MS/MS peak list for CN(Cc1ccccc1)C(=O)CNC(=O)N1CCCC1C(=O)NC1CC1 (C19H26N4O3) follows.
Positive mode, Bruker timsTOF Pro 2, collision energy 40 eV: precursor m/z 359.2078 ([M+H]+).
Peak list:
70.0652 96 C4H8N+
91.0546 100 C7H7+
122.0963 3 C8H12N+
125.0710 7 C6H9N2O+
153.1030 16 C8H13N2O+
155.1186 22 C8H15N2O+
181.0977 89 C9H13N2O2+
205.0976 16 C11H13N2O2+
CCS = 191.1
